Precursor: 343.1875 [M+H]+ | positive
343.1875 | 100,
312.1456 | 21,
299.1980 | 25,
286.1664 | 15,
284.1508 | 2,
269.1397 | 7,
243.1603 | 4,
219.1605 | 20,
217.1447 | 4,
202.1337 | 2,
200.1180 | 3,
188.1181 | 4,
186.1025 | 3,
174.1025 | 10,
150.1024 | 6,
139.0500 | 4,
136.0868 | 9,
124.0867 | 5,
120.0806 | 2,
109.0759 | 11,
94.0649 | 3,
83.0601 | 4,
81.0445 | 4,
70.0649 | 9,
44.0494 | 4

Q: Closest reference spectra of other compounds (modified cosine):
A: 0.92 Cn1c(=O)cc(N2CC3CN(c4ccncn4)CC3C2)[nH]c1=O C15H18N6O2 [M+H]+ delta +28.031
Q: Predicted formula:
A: C17H22N6O2
Q: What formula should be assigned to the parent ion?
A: C17H23N6O2+
Q: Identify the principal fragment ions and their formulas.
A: 312.1456 C16H18N5O2+; 299.1980 C16H23N6+; 219.1605 C12H19N4+; 174.1025 C10H12N3+; 150.1024 C8H12N3+; 136.0868 C7H10N3+; 109.0759 C6H9N2+; 70.0649 C4H8N+
Q: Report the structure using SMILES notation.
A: Cn1c(=O)cc(N2CC3CN(c4ncnc(C)c4C)CC3C2)[nH]c1=O
Q: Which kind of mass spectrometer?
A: Orbitrap ID-X
Q: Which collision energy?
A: stepped or merged NCE 20/45/60
